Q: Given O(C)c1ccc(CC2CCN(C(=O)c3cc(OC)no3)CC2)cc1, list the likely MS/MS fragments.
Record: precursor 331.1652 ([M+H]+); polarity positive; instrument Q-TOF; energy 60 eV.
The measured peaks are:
below 5%	147.0804, 146.0729, 145.0651, 132.0572, 131.0495, 129.0702, 117.0701, 115.0550, 107.0494, 106.0420, 103.0547, 83.0008, 70.0296
5-30%	126.0192, 91.0549, 78.0467, 77.0393
above 30% of base peak	121.0652
